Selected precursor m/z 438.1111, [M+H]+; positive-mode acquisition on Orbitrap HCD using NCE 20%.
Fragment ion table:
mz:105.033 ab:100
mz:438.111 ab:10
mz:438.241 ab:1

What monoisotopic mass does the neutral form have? 437.1045. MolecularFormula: C22H19N3O5S. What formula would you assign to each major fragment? 105.033 C7H5O+. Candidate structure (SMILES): COc1cc(NC2=NS(=O)(=O)c3ccccc32)c(OC)cc1NC(=O)c1ccccc1.
